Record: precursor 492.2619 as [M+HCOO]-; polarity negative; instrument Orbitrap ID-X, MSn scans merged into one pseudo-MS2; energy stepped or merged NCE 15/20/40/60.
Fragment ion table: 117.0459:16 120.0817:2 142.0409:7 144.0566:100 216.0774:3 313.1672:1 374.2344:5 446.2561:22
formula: C26H33N5O2
fragments: 446.2561 C26H32N5O2-, 374.2344 C23H28N5-, 216.0774 C11H10N3O2-, 144.0566 C8H6N3-, 142.0409 C8H4N3-
groups: ester, tertiary amine, aniline nitrogen, benzene ring, piperazine, pyrimidine
smiles: CCOC(=O)c1nc(NCCCN2CCN(c3cc(C)ccc3C)CC2)c2ccccc2n1
